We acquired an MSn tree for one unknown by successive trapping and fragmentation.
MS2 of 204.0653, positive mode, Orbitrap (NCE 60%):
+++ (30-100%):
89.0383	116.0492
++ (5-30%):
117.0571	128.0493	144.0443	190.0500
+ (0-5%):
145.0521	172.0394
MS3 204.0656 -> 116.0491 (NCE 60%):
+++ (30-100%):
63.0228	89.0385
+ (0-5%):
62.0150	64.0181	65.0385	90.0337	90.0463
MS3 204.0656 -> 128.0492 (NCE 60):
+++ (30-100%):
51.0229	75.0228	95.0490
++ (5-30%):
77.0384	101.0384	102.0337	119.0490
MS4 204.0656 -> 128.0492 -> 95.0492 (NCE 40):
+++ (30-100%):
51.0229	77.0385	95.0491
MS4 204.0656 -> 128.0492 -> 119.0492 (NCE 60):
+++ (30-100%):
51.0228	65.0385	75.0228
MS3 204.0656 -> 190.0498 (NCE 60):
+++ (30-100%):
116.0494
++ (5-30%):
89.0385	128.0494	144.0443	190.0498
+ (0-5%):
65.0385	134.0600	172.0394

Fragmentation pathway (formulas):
C11H10NO3+ -(C3H4O3)-> C8H6N+
C11H10NO3+ -(C2H4O3)-> C9H6N+
C11H10NO3+ -(CH2)-> C10H8NO3+
{"adduct": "[M+H]+", "formula": "C11H9NO3", "smiles": "COc1c(C(=O)O)cnc2ccccc12"}
